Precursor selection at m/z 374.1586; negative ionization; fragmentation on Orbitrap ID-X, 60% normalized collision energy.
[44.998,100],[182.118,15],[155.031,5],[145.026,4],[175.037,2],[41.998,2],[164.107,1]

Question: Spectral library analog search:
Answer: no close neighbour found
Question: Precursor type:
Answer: [M+HCOO]-
Question: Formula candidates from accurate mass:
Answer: C17H22F3NO2 (+0.4 ppm), C12H20FN7O3 (-2.3 ppm), C15H27N3OS2 (+2.6 ppm), C14H24ClN5O2 (-4.4 ppm); 18 CHNOPSFCl formulas within 5 ppm
Question: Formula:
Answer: C17H22F3NO2
Question: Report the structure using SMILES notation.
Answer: O=C(CC1CCCCC1)NCC(O)c1ccc(C(F)(F)F)cc1
